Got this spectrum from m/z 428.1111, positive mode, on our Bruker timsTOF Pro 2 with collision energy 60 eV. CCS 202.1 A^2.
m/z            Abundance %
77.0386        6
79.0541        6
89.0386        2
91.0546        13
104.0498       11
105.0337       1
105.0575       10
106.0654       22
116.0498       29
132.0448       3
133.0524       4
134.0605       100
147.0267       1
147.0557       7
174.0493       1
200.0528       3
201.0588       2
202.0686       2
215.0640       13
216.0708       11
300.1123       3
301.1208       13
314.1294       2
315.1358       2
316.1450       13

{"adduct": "[M+H]+", "formula": "C21H21N3O3S2", "fragments": "215.0640 C12H11N2S+, 147.0557 C8H7N2O+, 134.0605 C8H8NO+, 116.0498 C8H6N+, 106.0654 C7H8N+, 105.0575 C7H7N+, 104.0498 C7H6N+, 91.0546 C7H7+", "rdbe": "13", "smiles": "CN(c1ccccc1C(=O)Nc1nc(-c2ccc3c(c2)CCC3)cs1)S(C)(=O)=O"}
